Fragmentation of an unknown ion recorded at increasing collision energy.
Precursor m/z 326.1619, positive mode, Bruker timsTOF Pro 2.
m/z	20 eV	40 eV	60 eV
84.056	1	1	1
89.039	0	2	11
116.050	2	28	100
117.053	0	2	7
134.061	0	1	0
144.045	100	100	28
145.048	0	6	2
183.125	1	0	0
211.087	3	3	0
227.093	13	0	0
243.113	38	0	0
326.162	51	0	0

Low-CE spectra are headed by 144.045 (C9H6NO+); high-CE spectra are headed by 116.050 (C8H6N+).
1. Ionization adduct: [M+H]+
2. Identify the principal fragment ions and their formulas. 243.113 C14H15N2O2+, 144.045 C9H6NO+, 116.050 C8H6N+
3. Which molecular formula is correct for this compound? C17H19N5O2
4. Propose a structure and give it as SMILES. COC1CC(c2nncn2C)N(C(=O)c2cccc3cc[nH]c23)C1
